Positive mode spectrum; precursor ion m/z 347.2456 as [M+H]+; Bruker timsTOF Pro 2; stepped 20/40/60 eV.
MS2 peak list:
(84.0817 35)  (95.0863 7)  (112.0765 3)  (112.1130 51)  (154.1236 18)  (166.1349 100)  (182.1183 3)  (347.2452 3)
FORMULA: C19H30N4O2
GROUPS: amide, pyrrolidine, pyrazole
NAME: N-(4-methyl-1-{2-[(4-methyl-1H-pyrazol-1-yl)methyl]pyrrolidine-1-carbonyl}cyclohexyl)acetamide
SMILES: CC(=O)NC1(C(=O)N2CCCC2Cn2cc(C)cn2)CCC(C)CC1
